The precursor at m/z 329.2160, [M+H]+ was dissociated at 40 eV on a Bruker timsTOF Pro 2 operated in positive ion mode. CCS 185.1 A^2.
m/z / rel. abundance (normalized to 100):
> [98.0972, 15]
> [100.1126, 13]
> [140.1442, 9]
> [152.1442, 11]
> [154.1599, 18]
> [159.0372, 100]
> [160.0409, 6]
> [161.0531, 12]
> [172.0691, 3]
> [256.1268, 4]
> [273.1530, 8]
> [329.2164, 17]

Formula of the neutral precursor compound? C16H26F2N4O. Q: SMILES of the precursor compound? CC(C)CN1CCCC(CNC(=O)c2cc(C(F)F)n(C)n2)C1. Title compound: 5-(difluoromethyl)-1-methyl-N-{[1-(2-methylpropyl)piperidin-3-yl]methyl}-1H-pyrazole-3-carboxamide.
